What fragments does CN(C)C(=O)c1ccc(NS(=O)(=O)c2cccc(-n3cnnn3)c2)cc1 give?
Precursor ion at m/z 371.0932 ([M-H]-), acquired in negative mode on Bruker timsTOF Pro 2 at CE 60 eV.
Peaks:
115.0302(19);116.0381(100);119.0376(3);148.0640(7);161.0725(3) = C9H9N2O-;
163.0873(10) = C9H11N2O-;206.0715(5);207.0794(6)
Collision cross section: 188.2
